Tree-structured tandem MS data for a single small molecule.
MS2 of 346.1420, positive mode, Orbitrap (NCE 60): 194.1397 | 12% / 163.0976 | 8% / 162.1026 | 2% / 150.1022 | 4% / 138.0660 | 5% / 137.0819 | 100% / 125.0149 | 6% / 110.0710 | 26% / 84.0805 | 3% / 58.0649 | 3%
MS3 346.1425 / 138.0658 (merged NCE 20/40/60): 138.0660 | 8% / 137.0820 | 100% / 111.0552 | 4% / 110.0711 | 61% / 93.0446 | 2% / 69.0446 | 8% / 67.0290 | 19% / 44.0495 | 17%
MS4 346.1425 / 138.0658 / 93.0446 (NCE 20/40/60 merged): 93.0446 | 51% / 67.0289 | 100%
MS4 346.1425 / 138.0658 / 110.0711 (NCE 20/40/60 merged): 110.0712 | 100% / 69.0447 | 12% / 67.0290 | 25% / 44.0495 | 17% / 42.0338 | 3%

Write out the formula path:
C17H21ClN5O+, minus C11H13ClN2 gives C6H8N3O+, minus CH3NO gives C5H5N2+
C17H21ClN5O+, minus C11H13ClN2 gives C6H8N3O+, minus CO gives C5H8N3+
- Selected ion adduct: [M+H]+
- Deduce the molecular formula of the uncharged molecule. C17H20ClN5O
- Structure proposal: CN1CCN(c2cc(NC(=O)Cc3ccc(Cl)cc3)ncn2)CC1
